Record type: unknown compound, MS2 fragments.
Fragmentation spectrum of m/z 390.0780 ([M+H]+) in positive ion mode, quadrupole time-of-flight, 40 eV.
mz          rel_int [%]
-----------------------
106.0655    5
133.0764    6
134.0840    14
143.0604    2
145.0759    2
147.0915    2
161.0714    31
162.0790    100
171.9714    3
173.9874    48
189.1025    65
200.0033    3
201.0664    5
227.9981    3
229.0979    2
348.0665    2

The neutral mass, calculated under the [M+H]+ assumption, is 390.0780 - 1.0073 = 389.0707 Da.
formula_candidates=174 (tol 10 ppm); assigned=C19H17Cl2N3O2; error=+2.4 ppm; rdbe=12
Assigned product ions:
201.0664 C11H9N2O2+, loss of C8H9Cl2N
189.1025 C11H13N2O+, loss of C8H5Cl2NO
173.9874 C7H6Cl2N+, loss of C12H12N2O2
161.0714 C9H9N2O+, loss of C10H9Cl2NO
134.0840 C8H10N2+, loss of C11H8Cl2NO2
133.0764 C8H9N2+, loss of C11H9Cl2NO2
106.0655 C7H8N+, loss of C12H10Cl2N2O2
Answer: C19H17Cl2N3O2, O=C1CCc2ccc(NC3CCN(c4ccc(Cl)c(Cl)c4)C3=O)cc2N1
